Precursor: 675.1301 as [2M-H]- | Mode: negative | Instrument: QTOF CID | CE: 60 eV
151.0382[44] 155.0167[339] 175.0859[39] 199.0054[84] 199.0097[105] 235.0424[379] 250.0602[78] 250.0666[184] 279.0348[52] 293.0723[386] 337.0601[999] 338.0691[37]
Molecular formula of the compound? C13H14N4O5S. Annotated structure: OC(=O)c1ccc(S(=O)(=O)Nc2cnn(CC(N)=O)c2)c(C)c1.
